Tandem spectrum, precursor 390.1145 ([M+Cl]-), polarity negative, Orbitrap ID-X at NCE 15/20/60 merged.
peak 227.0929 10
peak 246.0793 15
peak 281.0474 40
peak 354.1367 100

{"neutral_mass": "355.1451", "formula": "C20H22ClN3O", "precursor_ion": "C20H22Cl2N3O-", "smiles": "CCN(CC)Cc1cc(Nc2ccnc3cc(Cl)ccc23)ccc1O", "name": "amodiaquine"}
